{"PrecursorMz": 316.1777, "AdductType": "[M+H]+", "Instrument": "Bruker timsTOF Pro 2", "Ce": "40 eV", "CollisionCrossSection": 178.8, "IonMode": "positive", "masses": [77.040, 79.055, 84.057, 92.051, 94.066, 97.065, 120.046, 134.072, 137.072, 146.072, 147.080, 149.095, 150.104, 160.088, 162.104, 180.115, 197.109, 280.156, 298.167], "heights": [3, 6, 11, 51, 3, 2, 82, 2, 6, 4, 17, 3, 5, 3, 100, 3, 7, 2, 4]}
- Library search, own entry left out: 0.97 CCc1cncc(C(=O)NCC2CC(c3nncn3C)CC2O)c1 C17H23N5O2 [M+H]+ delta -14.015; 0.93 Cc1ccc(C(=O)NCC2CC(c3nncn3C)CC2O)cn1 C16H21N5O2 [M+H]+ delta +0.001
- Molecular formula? C16H21N5O2
- SMILES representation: n1cc(C)cc(C(=O)NCC2CC(c3nncn3C)CC2O)c1
